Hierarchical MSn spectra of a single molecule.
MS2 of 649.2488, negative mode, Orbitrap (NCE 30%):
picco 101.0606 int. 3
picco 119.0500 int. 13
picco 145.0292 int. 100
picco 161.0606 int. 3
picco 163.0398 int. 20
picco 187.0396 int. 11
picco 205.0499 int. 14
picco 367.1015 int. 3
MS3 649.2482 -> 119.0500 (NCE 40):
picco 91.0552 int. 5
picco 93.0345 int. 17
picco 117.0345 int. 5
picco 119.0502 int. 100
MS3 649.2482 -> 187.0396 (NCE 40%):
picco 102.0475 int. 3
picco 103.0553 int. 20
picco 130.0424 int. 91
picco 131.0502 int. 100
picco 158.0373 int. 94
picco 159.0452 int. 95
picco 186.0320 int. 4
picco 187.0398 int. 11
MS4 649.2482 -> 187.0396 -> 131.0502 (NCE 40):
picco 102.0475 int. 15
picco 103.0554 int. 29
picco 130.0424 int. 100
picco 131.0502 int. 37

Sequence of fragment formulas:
C32H41O14- -(C24H34O13)-> C8H7O-
C32H41O14- -(C21H34O11)-> C11H7O3- -(C2O2)-> C9H7O-
1. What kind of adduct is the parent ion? [M-H]-
2. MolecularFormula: C32H42O14
3. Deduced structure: CC(=O)OCC1(O)CCC2C(COC3OC(CO)C(O)C(O)C3OC(=O)C=Cc3ccc(O)cc3)=COC(OC(=O)CC(C)C)C21
